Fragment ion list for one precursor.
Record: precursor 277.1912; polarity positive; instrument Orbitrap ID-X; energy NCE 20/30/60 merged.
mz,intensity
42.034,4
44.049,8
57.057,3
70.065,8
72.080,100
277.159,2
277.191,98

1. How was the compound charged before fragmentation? [M+H]+
2. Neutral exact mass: 276.1838
3. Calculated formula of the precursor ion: C16H25N2O2+
4. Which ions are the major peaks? 72.080 C4H10N+, 70.065 C4H8N+, 44.049 C2H6N+, 42.034 C2H4N+
5. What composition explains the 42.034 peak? C2H4N+
6. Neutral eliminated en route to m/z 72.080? C12H15NO2
7. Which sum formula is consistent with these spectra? C16H24N2O2
8. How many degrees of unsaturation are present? 6
9. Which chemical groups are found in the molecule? amide, tertiary amine, benzene ring
10. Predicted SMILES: CN(C)CCOc1cccc(NC(=O)C2CCCC2)c1
